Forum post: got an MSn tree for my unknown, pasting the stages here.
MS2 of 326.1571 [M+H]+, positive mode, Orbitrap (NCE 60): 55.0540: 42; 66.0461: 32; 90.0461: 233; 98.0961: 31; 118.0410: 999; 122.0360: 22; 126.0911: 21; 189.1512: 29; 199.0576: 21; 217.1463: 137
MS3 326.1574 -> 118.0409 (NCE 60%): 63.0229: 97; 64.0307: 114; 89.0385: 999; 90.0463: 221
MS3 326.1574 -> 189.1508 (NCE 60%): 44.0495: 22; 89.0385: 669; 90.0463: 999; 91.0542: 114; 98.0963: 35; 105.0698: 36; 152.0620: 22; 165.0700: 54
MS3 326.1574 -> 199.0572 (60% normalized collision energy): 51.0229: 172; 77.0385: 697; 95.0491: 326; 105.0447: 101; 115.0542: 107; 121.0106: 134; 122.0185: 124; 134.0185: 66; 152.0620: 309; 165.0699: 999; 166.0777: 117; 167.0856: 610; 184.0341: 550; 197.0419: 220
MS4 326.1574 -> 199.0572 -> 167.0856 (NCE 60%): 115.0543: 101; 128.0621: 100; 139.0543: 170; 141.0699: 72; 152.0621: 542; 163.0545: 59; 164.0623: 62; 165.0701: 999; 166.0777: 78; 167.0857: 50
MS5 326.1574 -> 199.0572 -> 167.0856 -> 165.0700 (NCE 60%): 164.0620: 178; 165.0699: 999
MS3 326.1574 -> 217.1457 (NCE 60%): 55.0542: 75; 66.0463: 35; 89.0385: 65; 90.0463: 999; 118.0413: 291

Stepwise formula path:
C20H24NOS+ -(C12H18NS)-> C8H6O+
C20H24NOS+ -(C7H5OS)-> C13H19N+
C20H24NOS+ -(C7H13NO)-> C13H11S+ -(S)-> C13H11+ -(H2)-> C13H9+
C20H24NOS+ -(C6H5S)-> C14H19NO+
formula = C20H23NOS
smiles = O=C(c1ccc(CSc2ccccc2)cc1)N1CCCCCC1
name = 1-azepanyl-[4-[(phenylthio)methyl]phenyl]methanone
